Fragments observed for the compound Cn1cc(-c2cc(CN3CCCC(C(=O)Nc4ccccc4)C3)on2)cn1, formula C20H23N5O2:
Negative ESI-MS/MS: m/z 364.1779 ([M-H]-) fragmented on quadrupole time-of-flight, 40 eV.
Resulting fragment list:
92.0511 999 C6H6N-
203.1195 736 C12H15N2O-
83.0507 178 C5H7O-
215.1195 175 C13H15N2O-
110.0606 73 C6H8NO-
187.1240 20 C12H15N2-
Collision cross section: 187.0
